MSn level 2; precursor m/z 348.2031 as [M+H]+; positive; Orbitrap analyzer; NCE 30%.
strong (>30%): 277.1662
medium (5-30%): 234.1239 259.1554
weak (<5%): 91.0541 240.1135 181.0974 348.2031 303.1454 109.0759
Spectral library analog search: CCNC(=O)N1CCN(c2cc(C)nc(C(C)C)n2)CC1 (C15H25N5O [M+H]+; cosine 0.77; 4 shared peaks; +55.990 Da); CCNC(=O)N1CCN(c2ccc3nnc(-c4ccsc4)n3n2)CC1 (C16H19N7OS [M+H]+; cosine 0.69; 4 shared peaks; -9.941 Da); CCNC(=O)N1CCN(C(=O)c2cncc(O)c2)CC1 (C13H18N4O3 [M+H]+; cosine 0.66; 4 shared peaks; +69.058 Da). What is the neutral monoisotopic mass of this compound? 347.1957. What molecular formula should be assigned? C17H25N5O3. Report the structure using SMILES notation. CCNC(=O)N1CCN(C(=O)c2cc(N3CCOCC3)ccn2)CC1.
